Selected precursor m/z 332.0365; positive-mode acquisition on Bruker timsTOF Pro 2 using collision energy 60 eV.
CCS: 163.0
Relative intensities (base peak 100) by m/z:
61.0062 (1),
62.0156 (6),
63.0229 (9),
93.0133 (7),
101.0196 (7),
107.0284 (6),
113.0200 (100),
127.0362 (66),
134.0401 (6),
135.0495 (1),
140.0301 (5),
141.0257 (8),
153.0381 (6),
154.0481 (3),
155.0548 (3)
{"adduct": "[M+H-NH3]+", "neutral_mass": "348.0556", "precursor_ion": "C14H10F4NO2S+", "fragments": "140.0301 C7H4F2N+, 134.0401 C8H5FN+, 113.0200 C6H3F2+, 107.0284 C7H4F+, 93.0133 C6H2F+", "formula": "C14H12F4N2O2S", "rdbe": "8", "groups": "primary amine, sulfonamide, benzene ring, aryl fluoride", "smiles": "NC(CNS(=O)(=O)c1cccc(F)c1F)c1ccc(F)cc1F"}
